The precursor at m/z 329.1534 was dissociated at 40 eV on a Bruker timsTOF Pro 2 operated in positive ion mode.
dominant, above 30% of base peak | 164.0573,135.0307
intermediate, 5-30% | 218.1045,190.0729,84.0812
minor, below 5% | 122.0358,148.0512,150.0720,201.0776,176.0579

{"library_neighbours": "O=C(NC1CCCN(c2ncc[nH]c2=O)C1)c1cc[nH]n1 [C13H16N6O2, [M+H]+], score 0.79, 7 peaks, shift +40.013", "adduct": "[M+H]+", "neutral_mass": "328.1448", "formula": "C16H17FN6O", "precursor_ion": "C16H18FN6O+", "fragments": "218.1045 C10H12N5O+; 164.0573 C6H6N5O+; 135.0307 C5H3N4O+", "name": "6-{4-[(4-fluorophenyl)amino]piperidin-1-yl}-1H,4H,7H-pyrazolo[3,4-d]pyrimidin-4-one", "smiles": "O=c1nc(N2CCC(Nc3ccc(F)cc3)CC2)[nH]c2[nH]ncc12"}
